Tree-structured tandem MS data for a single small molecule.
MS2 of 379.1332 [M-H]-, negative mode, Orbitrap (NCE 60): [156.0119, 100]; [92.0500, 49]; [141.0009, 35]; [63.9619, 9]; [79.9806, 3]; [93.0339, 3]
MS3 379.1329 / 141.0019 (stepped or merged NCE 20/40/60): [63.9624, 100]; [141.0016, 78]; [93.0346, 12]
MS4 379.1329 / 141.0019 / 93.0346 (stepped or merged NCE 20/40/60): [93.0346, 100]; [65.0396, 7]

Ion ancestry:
C18H23N2O5S-, minus C12H18N2O3 gives C6H5O2S-, minus OS gives C6H5O-
formula: C18H24N2O5S
smiles: C=CCC(C)NC(=O)C1CCN(S(=O)(=O)c2ccc(C(=O)O)cc2)CC1
